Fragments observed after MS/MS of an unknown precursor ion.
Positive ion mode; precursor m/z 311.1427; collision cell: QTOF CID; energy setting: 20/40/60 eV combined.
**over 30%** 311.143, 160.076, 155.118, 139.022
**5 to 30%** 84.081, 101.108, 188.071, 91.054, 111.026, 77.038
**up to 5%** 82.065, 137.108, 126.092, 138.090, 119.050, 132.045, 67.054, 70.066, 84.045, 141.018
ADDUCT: [M+H]+
PRECURSOR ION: C15H23N2O3S+
FRAGMENTS: 155.118 C8H15N2O+, 139.022 C7H7OS+, 101.108 C5H13N2+, 91.054 C7H7+, 84.081 C5H10N+
FORMULA: C15H22N2O3S
RDBE: 6
SMILES: Cc1ccc(S(=O)(=O)CCC(=O)N2CCC(CN)C2)cc1
